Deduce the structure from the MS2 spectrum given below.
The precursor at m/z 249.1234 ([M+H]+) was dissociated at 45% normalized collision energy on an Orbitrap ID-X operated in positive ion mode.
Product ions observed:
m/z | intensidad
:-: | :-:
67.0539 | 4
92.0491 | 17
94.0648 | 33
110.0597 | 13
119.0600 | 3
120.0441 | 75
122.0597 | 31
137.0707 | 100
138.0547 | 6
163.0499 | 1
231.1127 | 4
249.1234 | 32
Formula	C13H16N2O3
Smiles	OC(=O)C1CCC(NC(=O)c2ccc(C)nc2)C1
